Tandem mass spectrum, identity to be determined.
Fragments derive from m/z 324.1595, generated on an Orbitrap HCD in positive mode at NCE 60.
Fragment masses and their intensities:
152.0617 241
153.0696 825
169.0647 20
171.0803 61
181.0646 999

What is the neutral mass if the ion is [M+H]+? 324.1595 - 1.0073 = 323.1522 Da.
Formula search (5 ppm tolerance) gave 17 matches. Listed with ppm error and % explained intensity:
C11H23FN5O3P -0.1 ppm, 89%
C20H21NO3 +0.2 ppm, 100%
C10H19F2N7O3 +1.5 ppm, 89%
C13H21N7OS -1.9 ppm, 53%
C14H22N5O2P +3.4 ppm, 53%
Most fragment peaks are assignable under C20H21NO3, so it is kept (+0.2 ppm, RDBE 11).
Formulas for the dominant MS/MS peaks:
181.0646 C13H9O+, loss of C7H13NO2
153.0696 C12H9+, loss of C8H13NO3
152.0617 C12H8+, loss of C8H14NO3
Likely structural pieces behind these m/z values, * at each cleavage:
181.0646 *C(=O)c1ccc(-c2ccccc2)cc1
153.0696 *c1ccc(-c2ccccc2)cc1
152.0617 *c1ccc(-c2ccccc2)cc1
The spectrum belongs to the C20H21NO3 compound CCOC(=O)C1CCCN1C(=O)c1ccc(-c2ccccc2)cc1.
